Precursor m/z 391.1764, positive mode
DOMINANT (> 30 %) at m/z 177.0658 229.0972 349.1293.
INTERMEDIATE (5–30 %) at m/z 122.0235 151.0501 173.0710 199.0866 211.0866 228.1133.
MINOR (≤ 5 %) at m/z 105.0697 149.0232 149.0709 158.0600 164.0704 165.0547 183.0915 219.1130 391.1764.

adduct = [M+H]+
candidate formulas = C22H22N4O3 (-0.2 ppm), C14H32ClN2O6P (+1.2 ppm), C19H31FO3S2 (-1.9 ppm), C17H22F4N4O2 (+3.2 ppm), C10H25F2N8O4P (-3.4 ppm); 56 CHNOPSFCl formulas within 5 ppm
formula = C22H22N4O3
precursor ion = C22H23N4O3+
smiles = CC(C)Oc1ccc(C(=O)N2CC(n3nc(-c4ccccc4)ccc3=O)C2)cn1
instrument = Orbitrap ID-X
collision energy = NCE 30%
